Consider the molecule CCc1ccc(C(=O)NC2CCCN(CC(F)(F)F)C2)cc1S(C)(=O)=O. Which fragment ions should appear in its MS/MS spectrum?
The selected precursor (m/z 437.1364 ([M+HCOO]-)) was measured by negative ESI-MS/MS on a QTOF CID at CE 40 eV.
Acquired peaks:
> 30 % at m/z 371.125 [C17H21F2N2O3S-].
5–30 % at m/z 391.130 [C17H22F3N2O3S-]	351.118 [C17H20FN2O3S-]	183.049 [C9H11O2S-]	78.985 [CH3O2S-].
≤ 5 % at m/z 331.114.
CCS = 201.3
